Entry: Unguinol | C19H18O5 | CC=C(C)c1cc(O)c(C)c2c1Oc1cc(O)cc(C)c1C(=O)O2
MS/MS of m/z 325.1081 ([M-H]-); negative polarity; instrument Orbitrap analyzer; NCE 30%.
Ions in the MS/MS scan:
strong (>30%): 269.0807 [C16H13O4-] 281.1170 [C18H17O3-] 325.1065 [C19H17O5-]
medium (5-30%): 122.0371 [C7H6O2-] 123.0449 [C7H7O2-] 149.0242 [C8H5O3-] 175.0397 [C10H7O3-] 226.0629 [C14H10O3-] 253.1223 [C17H17O2-] 257.1172 [C16H17O3-] 266.0936 [C17H14O3-] 283.0963 [C17H15O4-]
weak (<5%): 175.0761 [C11H11O2-] 237.1277 [C17H17O-] 268.0728 [C16H12O4-]
